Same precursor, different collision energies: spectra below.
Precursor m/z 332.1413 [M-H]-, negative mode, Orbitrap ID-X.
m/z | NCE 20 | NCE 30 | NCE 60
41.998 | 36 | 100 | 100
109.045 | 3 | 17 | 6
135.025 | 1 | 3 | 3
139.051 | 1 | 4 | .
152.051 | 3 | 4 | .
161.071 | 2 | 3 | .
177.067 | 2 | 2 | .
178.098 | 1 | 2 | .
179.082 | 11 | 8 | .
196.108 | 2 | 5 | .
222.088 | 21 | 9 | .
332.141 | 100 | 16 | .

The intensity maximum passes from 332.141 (C17H19FN3O3-) at low energy to 41.998 (CNO-) at high energy.
Question: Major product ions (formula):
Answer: 222.088 C10H12N3O3-; 179.082 C9H11N2O2-; 109.045 C7H6F-; 41.998 CNO-
Question: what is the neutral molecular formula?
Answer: C17H20FN3O3
Question: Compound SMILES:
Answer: Cc1noc(C2CC(O)C(CNC(=O)Cc3ccc(F)cc3)C2)n1
